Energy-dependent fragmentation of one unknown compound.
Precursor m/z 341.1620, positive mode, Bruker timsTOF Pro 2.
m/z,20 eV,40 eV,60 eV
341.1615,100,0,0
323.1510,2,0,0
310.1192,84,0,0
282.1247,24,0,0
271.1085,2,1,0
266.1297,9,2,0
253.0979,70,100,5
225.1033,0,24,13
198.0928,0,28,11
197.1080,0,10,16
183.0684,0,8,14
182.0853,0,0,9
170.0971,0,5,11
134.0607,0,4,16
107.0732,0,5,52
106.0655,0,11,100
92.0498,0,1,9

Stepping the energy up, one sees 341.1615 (C18H21N4O3+) lose its lead to 106.0655 (C7H8N+).
{"adduct": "[M+H]+", "formula": "C18H20N4O3", "smiles": "CNC(=O)CNC(=O)c1cccc(NC(=O)Cc2ccc(C)nc2)c1"}
